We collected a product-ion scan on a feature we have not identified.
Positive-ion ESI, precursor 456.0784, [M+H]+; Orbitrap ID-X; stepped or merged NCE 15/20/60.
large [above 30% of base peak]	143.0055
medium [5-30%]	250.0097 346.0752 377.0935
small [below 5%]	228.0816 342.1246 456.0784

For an [M+H]+ ion, the uncharged species has mass 456.0784 - 1.0073 = 455.0711 Da.
Accurate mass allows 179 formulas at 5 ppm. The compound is C19H19ClFN3O5S (-1.5 ppm, 11 rings plus double bonds).
With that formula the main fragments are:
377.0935 C18H17ClFN3O3+, loss of CH3O2S
346.0752 C17H14ClFN3O2+, loss of C2H6O3S
342.1246 C18H17FN3O3+, loss of CH3ClO2S
250.0097 C9H10ClFNO2S+, loss of C10H10N2O3
143.0055 C7H5ClF+, loss of C12H15N3O5S
Note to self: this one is COc1ccc(OC)c(-c2noc(CN(Cc3c(F)cccc3Cl)S(C)(=O)=O)n2)c1, C19H19ClFN3O5S.
